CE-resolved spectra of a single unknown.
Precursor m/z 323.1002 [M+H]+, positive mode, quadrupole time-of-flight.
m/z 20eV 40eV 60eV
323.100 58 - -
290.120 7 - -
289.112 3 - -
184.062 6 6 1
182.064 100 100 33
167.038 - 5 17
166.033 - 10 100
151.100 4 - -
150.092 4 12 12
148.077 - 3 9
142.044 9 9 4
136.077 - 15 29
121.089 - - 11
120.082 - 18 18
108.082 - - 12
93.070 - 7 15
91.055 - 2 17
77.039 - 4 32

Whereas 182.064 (C9H12NOS+) is the most intense fragment under gentle conditions, 166.033 (C8H8NOS+) prevails under harsh ones.
1. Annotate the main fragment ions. 182.064 C9H12NOS+, 166.033 C8H8NOS+, 150.092 C9H12NO+, 136.077 C8H10NO+, 121.089 C8H11N+, 120.082 C8H10N+, 108.082 C7H10N+, 91.055 C7H7+
2. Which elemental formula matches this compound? C14H18N4OS2
3. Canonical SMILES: COc1c(C)cnc(CSc2nnc(NC3CC3)s2)c1C
4. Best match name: N-cyclopropyl-5-{[(4-methoxy-3,5-dimethylpyridin-2-yl)methyl]sulfanyl}-1,3,4-thiadiazol-2-amine
